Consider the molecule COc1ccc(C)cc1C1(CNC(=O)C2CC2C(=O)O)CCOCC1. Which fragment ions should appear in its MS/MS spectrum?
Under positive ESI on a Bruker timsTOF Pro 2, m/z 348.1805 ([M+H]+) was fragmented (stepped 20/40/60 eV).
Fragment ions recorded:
DOMINANT (above 30% of base peak)	97.065 [C6H9O+] 196.097 [C10H14NO3+] 201.128 [C14H17O+] 226.108 [C11H16NO4+] 348.181 [C19H26NO5+]
INTERMEDIATE (5-30%)	105.070 [C8H9+] 113.024 [C5H5O3+] 135.081 [C9H11O+]
